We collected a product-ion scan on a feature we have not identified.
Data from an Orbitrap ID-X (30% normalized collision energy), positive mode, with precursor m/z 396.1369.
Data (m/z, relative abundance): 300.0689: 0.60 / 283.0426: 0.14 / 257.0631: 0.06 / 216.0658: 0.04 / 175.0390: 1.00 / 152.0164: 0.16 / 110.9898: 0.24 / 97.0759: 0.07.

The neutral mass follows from [M+H]+ as 396.1369 - 1.0073 = 395.1296 Da.
Q: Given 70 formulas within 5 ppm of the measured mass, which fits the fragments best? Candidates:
C16H22ClN7OS +0.3 ppm, 100%
C15H22N7O2PS +0.7 ppm, 100%
C21H21N3O3S -1.9 ppm, 100%
Candidate C21H21N3O3S preferred (-1.9 ppm, RDBE 13); candidates such as C16H22ClN7OS achieve the same coverage only with more heteroatom kinds.
Fragment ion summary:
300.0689 C16H14NO3S+, loss of C5H8N2
283.0426 C16H11O3S+, loss of C5H11N3
216.0658 C12H10NO3+, loss of C9H12N2S
175.0390 C10H7O3+, loss of C11H15N3S
152.0164 C7H6NOS+, loss of C14H16N2O2
97.0759 C5H9N2+, loss of C16H13NO3S
Correct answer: COc1cccc2cc(C(=O)NCC(c3ccsc3)n3nc(C)cc3C)oc12 with formula C21H21N3O3S
